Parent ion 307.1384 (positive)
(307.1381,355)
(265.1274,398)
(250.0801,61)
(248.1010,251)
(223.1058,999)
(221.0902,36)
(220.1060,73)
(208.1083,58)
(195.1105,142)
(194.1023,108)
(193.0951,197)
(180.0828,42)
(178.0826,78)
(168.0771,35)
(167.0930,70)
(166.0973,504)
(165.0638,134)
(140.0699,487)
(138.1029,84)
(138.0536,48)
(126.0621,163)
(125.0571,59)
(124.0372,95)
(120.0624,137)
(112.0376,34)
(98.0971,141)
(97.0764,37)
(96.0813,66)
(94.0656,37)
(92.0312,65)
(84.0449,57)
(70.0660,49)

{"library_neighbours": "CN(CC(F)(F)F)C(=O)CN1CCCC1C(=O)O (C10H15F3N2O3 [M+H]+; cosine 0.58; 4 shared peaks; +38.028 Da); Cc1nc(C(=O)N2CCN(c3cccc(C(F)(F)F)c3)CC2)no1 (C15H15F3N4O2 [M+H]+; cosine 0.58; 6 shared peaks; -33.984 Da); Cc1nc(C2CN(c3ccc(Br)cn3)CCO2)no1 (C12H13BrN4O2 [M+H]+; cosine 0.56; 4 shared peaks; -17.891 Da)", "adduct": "[M+H]+", "candidate_formulas": "C12H17F3N4O2 (+2.5 ppm), C10H22F3N2O3P (-2.9 ppm), C7H18ClF3N8 (+5.3 ppm), C9H21F3N4O2S (-8.5 ppm), C15H14N8 (-9.9 ppm); 31 CHNOPSFCl formulas within 10 ppm", "formula": "C12H17F3N4O2", "fragments": "265.1274 C10H16F3N4O+; 223.1058 C9H14F3N2O+; 195.1105 C8H14F3N2+; 193.0951 C8H12F3N2+; 166.0973 C8H12N3O+; 165.0638 C6H8F3N2+; 120.0624 C5H8F2N+; 98.0971 C6H12N+", "smiles": "Cc1nc(C(=O)N2CC(C)N(CC(F)(F)F)C(C)C2)no1", "name": "(2R,6S)-2,6-dimethyl-4-(5-methyl-1,2,4-oxadiazole-3-carbonyl)-1-(2,2,2-trifluoroethyl)piperazine", "instrument": "Bruker timsTOF Pro 2", "collision_energy": "stepped 20/40/60 eV", "ccs": "163.2"}
